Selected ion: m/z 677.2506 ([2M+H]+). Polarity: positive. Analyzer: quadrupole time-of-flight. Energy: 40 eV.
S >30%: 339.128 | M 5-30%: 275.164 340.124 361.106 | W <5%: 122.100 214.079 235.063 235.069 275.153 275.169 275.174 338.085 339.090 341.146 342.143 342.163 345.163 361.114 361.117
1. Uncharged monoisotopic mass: 338.1213
2. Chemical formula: C15H19FN4O2S
3. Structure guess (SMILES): Cn1c(CNS(=O)(=O)Cc2ccc(F)cc2)nnc1C1CCC1
